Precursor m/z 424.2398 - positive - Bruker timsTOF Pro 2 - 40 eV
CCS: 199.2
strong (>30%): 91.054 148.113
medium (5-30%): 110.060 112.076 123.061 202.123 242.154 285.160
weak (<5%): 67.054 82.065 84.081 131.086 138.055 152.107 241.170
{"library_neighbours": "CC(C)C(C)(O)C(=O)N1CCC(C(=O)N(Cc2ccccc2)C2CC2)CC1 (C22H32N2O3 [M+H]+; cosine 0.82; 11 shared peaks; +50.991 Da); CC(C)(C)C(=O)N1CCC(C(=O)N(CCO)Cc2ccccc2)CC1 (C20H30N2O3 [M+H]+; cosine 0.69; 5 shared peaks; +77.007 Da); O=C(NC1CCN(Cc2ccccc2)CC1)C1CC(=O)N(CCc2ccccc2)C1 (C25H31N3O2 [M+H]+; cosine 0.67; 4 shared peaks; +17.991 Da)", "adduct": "[M+H]+", "formula": "C25H30FN3O2", "smiles": "C1CC1N(Cc1ccccc1)C(=O)C1CCN(C(=O)NCc2c(C)cccc2F)CC1"}
